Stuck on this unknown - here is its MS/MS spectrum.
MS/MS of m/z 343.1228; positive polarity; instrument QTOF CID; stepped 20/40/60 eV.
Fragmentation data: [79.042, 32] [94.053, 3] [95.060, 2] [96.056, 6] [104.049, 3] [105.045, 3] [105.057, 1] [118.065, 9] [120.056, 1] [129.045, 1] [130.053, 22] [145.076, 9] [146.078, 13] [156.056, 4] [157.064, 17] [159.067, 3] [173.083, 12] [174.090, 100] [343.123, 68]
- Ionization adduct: [M+H]+
- Neutral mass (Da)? 342.1150
- Fragment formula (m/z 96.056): C4H6N3+
- Precursor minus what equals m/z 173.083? C8H10O2S
- Which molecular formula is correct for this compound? C17H18N4O2S
- Sum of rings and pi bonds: 11
- Anyone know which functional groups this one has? aniline nitrogen, sulfonamide, benzene ring, pyridine, pyrazole
- Structure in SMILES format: Cc1ccc(C)c(S(=O)(=O)Nc2[nH]nc(-c3ccncc3)c2C)c1
